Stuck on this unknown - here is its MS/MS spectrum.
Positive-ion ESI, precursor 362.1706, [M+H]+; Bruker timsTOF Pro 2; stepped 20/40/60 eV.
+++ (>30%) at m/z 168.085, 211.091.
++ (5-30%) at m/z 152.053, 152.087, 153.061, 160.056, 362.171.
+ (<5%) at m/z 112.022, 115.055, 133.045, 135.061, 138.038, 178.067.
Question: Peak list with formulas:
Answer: 211.091 C10H15N2OS+; 178.067 C10H9FNO+; 160.056 C10H7FN+; 153.061 C8H11NS+; 152.087 C9H11FN+; 152.053 C8H10NS+; 138.038 C7H8NS+; 135.061 C9H8F+
Question: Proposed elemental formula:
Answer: C19H24FN3OS
Question: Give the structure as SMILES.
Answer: CC(NC(=O)N1CCc2cc(F)ccc2C1)c1nc(C(C)(C)C)cs1
Question: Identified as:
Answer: N-[1-(4-tert-butyl-1,3-thiazol-2-yl)ethyl]-6-fluoro-1,2,3,4-tetrahydroisoquinoline-2-carboxamide
